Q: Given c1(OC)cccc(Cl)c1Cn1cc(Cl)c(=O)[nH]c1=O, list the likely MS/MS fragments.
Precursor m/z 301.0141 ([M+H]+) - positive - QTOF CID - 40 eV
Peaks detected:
89.039:9 "C7H5+"
91.054:6 "C7H7+"
119.050:2 "C8H7O+"
125.016:100 "C7H6Cl+"
127.032:8 "C7H8Cl+"
155.026:36 "C8H8ClO+"
